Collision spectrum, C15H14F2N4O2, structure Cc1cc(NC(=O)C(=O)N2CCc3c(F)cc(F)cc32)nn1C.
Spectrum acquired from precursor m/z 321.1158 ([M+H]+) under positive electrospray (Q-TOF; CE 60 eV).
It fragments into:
mz,Rel. Int.
69.0451,10.5
83.0253,2.9
83.0609,8.4
93.0450,2.2
95.0608,6.1
96.0683,2.8
110.0717,46.0
121.0402,2.1
122.0354,5.4
123.0431,7.3
124.0188,2.5
127.0358,6.1
138.0666,100.0
144.0249,8.1
164.0311,20.5
172.0314,2.1
